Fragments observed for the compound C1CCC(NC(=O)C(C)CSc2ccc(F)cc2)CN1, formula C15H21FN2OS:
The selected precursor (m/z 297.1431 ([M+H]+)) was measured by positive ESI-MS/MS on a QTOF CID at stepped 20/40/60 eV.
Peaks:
84.0814, 657 "C5H10N+" | 127.0016, 323 "C6H4FS+" | 141.0172, 163 "C7H6FS+" | 167.0329, 83 "C9H8FS+" | 169.0485, 180 "C9H10FS+" | 280.1172, 66 "C15H19FNOS+" | 297.1441, 1000 "C15H22FN2OS+"
